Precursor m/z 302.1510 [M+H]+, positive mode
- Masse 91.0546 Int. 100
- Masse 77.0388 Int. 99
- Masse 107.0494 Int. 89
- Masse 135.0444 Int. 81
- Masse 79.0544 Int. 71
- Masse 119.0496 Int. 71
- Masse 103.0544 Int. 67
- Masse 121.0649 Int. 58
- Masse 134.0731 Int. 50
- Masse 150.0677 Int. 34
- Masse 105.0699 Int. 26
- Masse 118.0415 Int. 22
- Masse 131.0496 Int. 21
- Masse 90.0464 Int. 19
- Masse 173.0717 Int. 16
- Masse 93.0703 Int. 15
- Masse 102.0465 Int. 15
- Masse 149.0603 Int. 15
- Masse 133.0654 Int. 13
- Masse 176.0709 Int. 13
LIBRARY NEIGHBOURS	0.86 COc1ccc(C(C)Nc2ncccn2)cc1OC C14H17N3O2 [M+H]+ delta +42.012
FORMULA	C16H19N3O3
PRECURSOR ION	C16H20N3O3+
NAME	5-{[2-(3,4-dimethoxyphenyl)ethyl]amino}-2-ethyl-1,3-oxazole-4-carbonitrile
SMILES	c1(OC)cc(CCNc2oc(CC)nc2C#N)ccc1OC
INSTRUMENT	Bruker timsTOF Pro 2
COLLISION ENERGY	60 eV
CCS	165.1
